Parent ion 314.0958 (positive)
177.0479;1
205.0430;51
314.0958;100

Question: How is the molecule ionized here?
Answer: [M+H]+
Question: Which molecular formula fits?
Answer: C16H15N3O2S
Question: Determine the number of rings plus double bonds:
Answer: 11
Question: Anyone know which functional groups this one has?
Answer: amide, phenol, benzene ring, pyridine, thiophene
Question: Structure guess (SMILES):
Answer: c1ccc(NC(=O)c2sc3nc(C)cc(C)c3c2N)cc1O
Question: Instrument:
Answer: Orbitrap ID-X
Question: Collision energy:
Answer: NCE 20%
